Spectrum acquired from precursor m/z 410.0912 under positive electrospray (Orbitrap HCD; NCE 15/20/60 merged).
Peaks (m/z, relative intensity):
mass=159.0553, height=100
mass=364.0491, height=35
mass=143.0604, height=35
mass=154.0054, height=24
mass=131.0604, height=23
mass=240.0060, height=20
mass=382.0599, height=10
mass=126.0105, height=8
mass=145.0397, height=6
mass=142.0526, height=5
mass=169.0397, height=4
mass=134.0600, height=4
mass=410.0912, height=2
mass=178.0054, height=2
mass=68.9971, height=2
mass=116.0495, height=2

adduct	[M+H]+
formula	C21H16ClN3O4
groups	ester, aniline nitrogen, benzene ring, pyridine, furan, aryl chloride
smiles	CCOC(=O)c1c(Nc2ccccc2Cl)oc(C=C2C=Nc3ncccc32)c1O
name	Cdc7-IN-1
